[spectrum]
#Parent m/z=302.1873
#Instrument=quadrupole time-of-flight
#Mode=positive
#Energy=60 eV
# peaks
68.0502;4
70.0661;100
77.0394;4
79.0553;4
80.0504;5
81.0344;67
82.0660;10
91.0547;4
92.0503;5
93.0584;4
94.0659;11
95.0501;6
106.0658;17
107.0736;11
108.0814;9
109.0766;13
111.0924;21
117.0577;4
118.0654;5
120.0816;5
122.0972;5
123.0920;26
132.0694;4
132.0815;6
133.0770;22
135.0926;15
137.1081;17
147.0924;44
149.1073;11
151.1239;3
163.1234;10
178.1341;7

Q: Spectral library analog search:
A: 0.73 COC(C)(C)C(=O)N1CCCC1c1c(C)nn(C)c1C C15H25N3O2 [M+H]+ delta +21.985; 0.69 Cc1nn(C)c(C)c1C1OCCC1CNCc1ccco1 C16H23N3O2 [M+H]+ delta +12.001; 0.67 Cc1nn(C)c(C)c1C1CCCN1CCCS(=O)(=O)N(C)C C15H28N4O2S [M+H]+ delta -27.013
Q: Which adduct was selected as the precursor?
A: [M+H]+
Q: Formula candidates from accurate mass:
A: C8H25FN7O2P (+2.9 ppm), C17H23N3O2 (+3.3 ppm), C12H23F4N3O (+7.6 ppm); 16 CHNOPSFCl formulas within 10 ppm
Q: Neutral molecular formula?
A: C17H23N3O2
Q: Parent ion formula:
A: C17H24N3O2+
Q: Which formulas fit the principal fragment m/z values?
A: 147.0924 C9H11N2+; 81.0344 C5H5O+; 70.0661 C4H8N+
Q: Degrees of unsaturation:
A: 8
Q: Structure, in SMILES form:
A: C1(c2c(C)nn(C)c2C)CCCN1C(=O)CCc1ccco1
